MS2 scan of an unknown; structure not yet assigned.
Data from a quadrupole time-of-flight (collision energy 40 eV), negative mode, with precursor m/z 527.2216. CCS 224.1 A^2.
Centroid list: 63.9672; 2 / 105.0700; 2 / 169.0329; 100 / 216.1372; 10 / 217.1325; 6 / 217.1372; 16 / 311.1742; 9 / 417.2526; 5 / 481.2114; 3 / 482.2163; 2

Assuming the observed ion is [M+HCOO]-, M is 527.2216 - 44.9982 = 482.2234 Da.
Accurate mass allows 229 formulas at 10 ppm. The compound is C27H34N2O4S (-1.1 ppm, 12 rings plus double bonds).
Major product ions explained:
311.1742 C19H23N2O2-, loss of C9H12O4S
217.1325 C13H17N2O-, loss of C15H18O5S
169.0329 C8H9O2S-, loss of C20H26N2O4
Give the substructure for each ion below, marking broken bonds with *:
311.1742 *C1(C(=O)N2CCC(C(=O)NCc3ccccc3)CC2)CCCC1
217.1325 *N1CCC(C(=O)NCc2ccccc2)CC1
169.0329 *S(=O)(=O)c1cc(C)ccc1C
Best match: N-benzyl-1-[1-(2,5-dimethylbenzenesulfonyl)cyclopentanecarbonyl]piperidine-4-carboxamide (C27H34N2O4S), SMILES Cc1ccc(C)c(S(=O)(=O)C2(C(=O)N3CCC(C(=O)NCc4ccccc4)CC3)CCCC2)c1
